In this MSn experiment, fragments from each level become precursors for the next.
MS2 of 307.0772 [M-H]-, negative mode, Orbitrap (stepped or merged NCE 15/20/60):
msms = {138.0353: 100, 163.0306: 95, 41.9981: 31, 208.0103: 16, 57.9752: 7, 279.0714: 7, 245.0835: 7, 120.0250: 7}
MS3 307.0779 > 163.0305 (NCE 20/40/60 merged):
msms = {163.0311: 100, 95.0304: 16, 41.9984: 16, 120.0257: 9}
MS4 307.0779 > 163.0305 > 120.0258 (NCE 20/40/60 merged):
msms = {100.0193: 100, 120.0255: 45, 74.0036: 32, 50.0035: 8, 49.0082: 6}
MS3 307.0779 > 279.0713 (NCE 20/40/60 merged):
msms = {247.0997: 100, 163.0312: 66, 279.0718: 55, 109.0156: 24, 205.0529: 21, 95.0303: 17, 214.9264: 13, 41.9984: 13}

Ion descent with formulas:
C12H12FN6OS- -(N2)-> C12H12FN4OS-
FORMULA	C12H13FN6OS
SMILES	c1cc(F)ccc1C(=O)NC(=S)Nc1nnn(CCC)n1
